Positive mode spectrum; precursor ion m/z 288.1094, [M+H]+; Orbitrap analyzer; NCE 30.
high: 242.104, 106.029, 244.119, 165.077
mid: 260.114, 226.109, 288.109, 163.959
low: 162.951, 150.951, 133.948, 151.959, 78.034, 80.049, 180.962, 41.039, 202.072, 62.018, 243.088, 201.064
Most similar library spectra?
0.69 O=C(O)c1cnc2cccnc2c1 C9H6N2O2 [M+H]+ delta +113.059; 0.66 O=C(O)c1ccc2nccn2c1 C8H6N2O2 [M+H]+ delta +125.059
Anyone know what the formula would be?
C13H13N5O3
SMILES:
Cc1nnc(NC(=O)c2ccc(C(=O)O)nc2)n1C1CC1
